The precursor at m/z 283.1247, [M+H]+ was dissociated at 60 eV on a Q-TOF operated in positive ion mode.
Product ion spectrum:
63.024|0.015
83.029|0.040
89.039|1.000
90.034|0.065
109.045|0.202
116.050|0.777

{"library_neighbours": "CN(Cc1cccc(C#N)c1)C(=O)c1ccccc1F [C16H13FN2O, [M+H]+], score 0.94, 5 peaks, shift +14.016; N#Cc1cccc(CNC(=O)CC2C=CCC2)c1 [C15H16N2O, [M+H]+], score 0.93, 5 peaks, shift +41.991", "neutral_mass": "282.1168", "candidate_formulas": "C14H16F2N2O2 (-2.0 ppm), C17H15FN2O (+2.1 ppm), C13H21ClF2O2 (-8.5 ppm); 27 CHNOPSFCl formulas within 10 ppm", "formula": "C17H15FN2O", "fragments": "116.050 C8H6N+; 109.045 C7H6F+; 89.039 C7H5+", "diagnostic_ions": "109.045 = fluorobenzyl", "smiles": "C(#N)c1cccc(CN(C)C(=O)Cc2ccccc2F)c1"}
